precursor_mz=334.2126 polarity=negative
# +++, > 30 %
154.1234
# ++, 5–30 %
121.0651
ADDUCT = [M-H]-
FORMULA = C18H29N3O3
GROUPS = carboxylic acid; amide; pyrazole
SMILES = CCn1nc(C)c(CN(C)C(=O)C2(C(=O)O)C(C)(C)C2(C)C)c1C
INSTRUMENT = Bruker timsTOF Pro 2
COLLISION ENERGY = 20/40/60 eV combined
CCS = 263.5
